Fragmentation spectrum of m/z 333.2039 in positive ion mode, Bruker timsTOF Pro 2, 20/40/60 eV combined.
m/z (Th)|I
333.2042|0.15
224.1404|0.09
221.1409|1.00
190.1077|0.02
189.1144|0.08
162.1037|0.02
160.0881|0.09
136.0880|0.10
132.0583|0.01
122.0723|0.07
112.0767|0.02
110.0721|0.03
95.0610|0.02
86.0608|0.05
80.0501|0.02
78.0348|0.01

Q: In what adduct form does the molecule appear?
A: [M+H]+
Q: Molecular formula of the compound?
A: C16H24N6O2
Q: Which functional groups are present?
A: methoxy; tertiary amine; pyrrolidine
Q: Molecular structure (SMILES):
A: COC1CC(c2nc(C3CC3)n[nH]2)N(Cc2noc(C(C)C)n2)C1
